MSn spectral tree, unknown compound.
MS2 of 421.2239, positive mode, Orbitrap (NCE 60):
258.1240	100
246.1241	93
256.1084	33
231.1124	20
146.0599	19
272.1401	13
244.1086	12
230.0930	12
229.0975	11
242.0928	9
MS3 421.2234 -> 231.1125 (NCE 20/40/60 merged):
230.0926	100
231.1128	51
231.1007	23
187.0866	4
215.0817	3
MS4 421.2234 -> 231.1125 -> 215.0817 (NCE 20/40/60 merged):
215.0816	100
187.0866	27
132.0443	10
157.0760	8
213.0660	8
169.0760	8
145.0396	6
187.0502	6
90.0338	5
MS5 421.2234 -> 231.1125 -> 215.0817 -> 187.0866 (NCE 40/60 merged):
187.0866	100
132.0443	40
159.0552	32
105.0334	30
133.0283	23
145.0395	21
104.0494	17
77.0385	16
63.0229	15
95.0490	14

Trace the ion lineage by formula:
C24H29N4O3+ -(C11H14N2O)-> C13H15N2O2+ -(CH4)-> C12H11N2O2+ -(CO)-> C11H11N2O+
- Adduct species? [M+H]+
- State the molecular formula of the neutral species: C24H28N4O3
- Structure, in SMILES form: COc1cc2nc(C3CC3)nc(N3CCN(c4ccccc4OC)CC3)c2cc1OC
